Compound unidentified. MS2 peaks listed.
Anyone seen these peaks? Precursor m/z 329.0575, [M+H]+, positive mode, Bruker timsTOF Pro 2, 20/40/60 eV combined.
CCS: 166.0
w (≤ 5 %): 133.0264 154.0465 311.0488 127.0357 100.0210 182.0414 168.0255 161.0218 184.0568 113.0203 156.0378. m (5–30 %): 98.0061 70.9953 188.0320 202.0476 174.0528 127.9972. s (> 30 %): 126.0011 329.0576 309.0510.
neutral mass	328.0493
neutral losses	FH (hydrogen fluoride) to 309.0510
formula	C14H11F3N2O2S
smiles	Cc1ncsc1C(=O)N1CCOc2ccc(C(F)(F)F)cc21
